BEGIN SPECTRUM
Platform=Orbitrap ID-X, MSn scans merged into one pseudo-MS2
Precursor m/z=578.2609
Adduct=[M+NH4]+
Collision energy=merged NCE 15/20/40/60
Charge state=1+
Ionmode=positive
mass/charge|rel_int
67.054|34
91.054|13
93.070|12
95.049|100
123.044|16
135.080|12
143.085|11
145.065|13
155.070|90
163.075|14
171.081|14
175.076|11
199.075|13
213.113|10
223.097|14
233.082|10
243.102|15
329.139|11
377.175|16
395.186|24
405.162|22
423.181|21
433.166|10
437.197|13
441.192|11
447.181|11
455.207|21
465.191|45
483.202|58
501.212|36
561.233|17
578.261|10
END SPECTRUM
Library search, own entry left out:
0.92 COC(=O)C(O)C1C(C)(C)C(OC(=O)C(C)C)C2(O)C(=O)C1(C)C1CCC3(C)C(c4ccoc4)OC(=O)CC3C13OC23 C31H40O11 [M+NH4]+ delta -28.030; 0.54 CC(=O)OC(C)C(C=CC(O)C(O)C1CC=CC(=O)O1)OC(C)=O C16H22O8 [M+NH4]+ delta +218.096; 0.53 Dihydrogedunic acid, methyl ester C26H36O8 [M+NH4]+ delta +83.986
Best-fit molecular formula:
C29H36O11
Which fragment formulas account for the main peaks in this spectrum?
501.212 C27H33O9+; 483.202 C27H31O8+; 465.191 C27H29O7+; 423.181 C25H27O6+; 395.186 C24H27O5+; 155.070 C8H11O3+; 95.049 C6H7O+; 67.054 C5H7+
Report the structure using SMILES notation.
COC(=O)C(O)C1C(C)(C)C(OC(C)=O)C2(O)C(=O)C1(C)C1CCC3(C)C(c4ccoc4)OC(=O)CC3C13OC23
